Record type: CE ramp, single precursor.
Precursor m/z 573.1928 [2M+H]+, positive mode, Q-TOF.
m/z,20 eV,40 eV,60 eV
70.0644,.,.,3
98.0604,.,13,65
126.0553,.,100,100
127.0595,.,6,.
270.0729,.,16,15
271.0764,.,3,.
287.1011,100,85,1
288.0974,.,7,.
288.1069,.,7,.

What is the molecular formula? C13H13F3N2O2. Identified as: 2-oxo-N-[3-(trifluoromethyl)phenyl]piperidine-4-carboxamide. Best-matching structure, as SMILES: O=C1CC(C(=O)Nc2cccc(C(F)(F)F)c2)CCN1.
